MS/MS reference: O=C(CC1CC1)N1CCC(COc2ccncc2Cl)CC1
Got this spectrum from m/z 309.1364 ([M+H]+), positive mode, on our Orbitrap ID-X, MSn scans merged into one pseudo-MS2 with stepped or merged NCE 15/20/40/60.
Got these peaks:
98.0963;999 | 180.1382;916 | 55.0542;226 | 130.0051;89 | 44.0494;39 | 81.0696;38 | 309.1368;37 | 79.0539;27 | 41.0386;26 | 82.0648;22 |
253.0740;22 | 69.0698;20
